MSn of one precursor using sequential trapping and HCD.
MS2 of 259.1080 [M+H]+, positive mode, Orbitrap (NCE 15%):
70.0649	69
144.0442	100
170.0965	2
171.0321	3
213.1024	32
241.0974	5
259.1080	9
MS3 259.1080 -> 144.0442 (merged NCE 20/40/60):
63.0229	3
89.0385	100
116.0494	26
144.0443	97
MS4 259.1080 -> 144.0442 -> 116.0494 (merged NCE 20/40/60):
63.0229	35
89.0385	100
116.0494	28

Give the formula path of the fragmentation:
C14H15N2O3+ -(C5H9NO2)-> C9H6NO+ -(CO)-> C8H6N+
Formula	C14H14N2O3
Smiles	O=C(NC1(C(=O)O)CCC1)c1cc2ccccc2[nH]1
